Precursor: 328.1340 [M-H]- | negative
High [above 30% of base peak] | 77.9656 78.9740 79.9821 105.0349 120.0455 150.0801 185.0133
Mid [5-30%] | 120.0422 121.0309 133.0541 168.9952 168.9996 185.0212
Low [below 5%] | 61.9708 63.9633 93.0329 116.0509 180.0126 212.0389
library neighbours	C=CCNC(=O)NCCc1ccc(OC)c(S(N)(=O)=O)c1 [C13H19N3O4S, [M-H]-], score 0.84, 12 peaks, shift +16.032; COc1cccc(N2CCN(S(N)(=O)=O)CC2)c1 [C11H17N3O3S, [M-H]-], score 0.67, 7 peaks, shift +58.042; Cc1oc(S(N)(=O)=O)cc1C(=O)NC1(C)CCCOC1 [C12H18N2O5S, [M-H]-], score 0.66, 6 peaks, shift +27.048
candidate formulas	C14H23N3O4S (+1.1 ppm), C12H28NO5PS (-4.0 ppm), C19H20FNO3 (-4.4 ppm), C15H24NO5P (+6.3 ppm); 48 CHNOPSFCl formulas within 10 ppm
formula	C14H23N3O4S
fragments	105.0349 C7H5O-, 79.9821 H2NO2S-, 77.9656 NO2S-
smiles	O=C(NCCc1ccc(OC)c(S(N)(=O)=O)c1)NC(C)(C)C
instrument	Bruker timsTOF Pro 2
collision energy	60 eV
ccs	172.1
